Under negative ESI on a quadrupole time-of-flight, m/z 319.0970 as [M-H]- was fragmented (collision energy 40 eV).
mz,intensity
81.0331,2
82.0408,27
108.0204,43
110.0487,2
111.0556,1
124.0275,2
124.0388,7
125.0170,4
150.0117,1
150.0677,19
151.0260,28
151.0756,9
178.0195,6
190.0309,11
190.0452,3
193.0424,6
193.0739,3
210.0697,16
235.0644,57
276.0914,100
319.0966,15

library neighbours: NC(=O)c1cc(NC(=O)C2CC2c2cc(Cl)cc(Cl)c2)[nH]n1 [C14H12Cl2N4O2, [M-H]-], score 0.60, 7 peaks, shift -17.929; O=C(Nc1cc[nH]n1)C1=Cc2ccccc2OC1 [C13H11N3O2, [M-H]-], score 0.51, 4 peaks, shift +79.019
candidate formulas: C12H20N2O6S (+0.2 ppm), C15H17ClN4O2 (+0.9 ppm), C10H22F2N2O3S2 (+0.9 ppm), C10H19F3N2O4S (+7.9 ppm); 72 CHNOPSFCl formulas within 10 ppm
formula: C15H17ClN4O2
neutral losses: CHNO (isocyanic acid) to 276.0914
groups: amide, benzene ring, pyrazole, aryl chloride
smiles: CC(C)(Cc1ccc(Cl)cc1)C(=O)Nc1cc(C(N)=O)n[nH]1
